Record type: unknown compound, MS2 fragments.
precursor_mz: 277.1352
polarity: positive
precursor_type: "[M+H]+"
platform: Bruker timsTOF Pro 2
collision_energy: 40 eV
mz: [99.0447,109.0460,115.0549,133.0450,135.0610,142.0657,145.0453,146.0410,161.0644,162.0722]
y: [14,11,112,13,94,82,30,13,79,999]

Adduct [M+H]+ -> M = 277.1352 - 1.0073 = 276.1279 Da
Within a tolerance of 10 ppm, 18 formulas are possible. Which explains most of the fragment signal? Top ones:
C8H17FN8S -0.6 ppm, 14%
C6H19F2N6O2P +1.5 ppm, 94%
C15H17FN2O2 +1.9 ppm, 100%
C8H14F2N8O +7.5 ppm, 99%
C10H20N4O3S +8.4 ppm, 76%
m/z 99.0447 -> C5H7O2+ (from C15H17FN2O2); no match within C8H14F2N8O.
Result: C15H17FN2O2 explains the most MS/MS signal at +1.9 ppm, RDBE 8.
Product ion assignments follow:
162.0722 C10H9FN+, loss of C5H9NO2
161.0644 C10H8FN+, loss of C5H10NO2
145.0453 C10H6F+, loss of C5H12N2O2
Give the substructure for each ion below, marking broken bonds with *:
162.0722 *CCc1c[nH]c2cc(F)ccc12
161.0644 *CCc1c[nH]c2cc(F)ccc12
ID: Fc1ccc2c(CCNC(=O)C3CCOC3)c[nH]c2c1  FORMULA: C15H17FN2O2
